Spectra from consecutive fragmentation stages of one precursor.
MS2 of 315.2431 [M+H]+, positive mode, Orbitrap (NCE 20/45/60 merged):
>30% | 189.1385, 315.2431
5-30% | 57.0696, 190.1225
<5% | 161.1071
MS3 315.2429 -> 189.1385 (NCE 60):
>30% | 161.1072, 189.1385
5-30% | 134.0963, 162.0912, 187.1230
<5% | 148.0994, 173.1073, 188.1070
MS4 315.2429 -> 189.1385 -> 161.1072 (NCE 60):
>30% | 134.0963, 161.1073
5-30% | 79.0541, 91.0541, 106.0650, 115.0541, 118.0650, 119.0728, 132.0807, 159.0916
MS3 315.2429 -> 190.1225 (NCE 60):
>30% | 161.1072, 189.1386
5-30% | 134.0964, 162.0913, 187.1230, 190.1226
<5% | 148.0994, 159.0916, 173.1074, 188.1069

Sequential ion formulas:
C20H31N2O+ -(C8H14O)-> C12H17N2+ -(C2H4)-> C10H13N2+
1. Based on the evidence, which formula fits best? C20H30N2O
2. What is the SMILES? CCCC(CCC)C(=O)Nc1c2c(nc3c1CCC3)CCCC2
3. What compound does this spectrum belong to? N-{1H,2H,3H,5H,6H,7H,8H-CYCLOPENTA[B]QUINOLIN-9-YL}-2-PROPYLPENTANAMIDE
